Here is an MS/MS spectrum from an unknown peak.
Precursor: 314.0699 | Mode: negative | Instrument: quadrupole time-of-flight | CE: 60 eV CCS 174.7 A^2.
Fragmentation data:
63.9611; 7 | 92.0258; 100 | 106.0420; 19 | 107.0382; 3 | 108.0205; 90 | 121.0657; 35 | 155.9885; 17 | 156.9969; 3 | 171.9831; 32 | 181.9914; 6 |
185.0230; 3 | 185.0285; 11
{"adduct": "[M-H]-", "neutral_mass": "315.0777", "precursor_ion": "C13H16NO6S-", "fragments": "185.0285 C8H9O3S-; 155.9885 C6H4O3S-; 121.0657 C8H9O-; 106.0420 C7H6O-; 92.0258 C6H4O-", "formula": "C13H17NO6S", "rdbe": "6", "groups": "carboxylic acid; sulfonamide; benzene ring; morpholine", "smiles": "OC(=O)C1COCCN1S(=O)(=O)c1ccc(OCC)cc1"}
